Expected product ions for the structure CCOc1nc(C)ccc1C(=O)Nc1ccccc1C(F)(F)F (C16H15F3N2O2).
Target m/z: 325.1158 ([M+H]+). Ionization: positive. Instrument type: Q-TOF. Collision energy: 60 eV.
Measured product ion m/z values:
80.0499 (56, C5H6N+), 92.0503 (7), 108.0452 (62), 136.0402 (100, C7H6NO2+), 145.0271 (10, C7H4F3+), 154.0657 (5), 181.0769 (7), 210.0592 (5), 210.0780 (7, C13H10N2O+), 211.0662 (5), 259.0679 (7, C14H9F2N2O+)
CCS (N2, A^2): 169.6
